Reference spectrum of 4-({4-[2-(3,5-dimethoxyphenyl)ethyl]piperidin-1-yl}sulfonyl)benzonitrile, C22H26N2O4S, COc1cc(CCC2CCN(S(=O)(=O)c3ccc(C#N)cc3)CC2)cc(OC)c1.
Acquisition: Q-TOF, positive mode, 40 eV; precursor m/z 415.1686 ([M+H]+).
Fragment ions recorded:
mz,intensity
234.1498,999
151.0760,838
152.0837,689
84.0815,583
165.9968,510
98.0970,442
248.1655,418
82.0660,364
